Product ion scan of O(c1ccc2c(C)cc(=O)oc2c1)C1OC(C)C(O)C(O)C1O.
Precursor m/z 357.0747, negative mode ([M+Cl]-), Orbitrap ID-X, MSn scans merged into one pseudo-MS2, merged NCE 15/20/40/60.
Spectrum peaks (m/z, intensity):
(65.003, 3) / (77.040, 2) / (89.040, 5) / (119.050, 10) / (123.045, 2) / (131.050, 10) / (133.030, 15) / (147.045, 9) / (175.040, 100) / (357.073, 3)
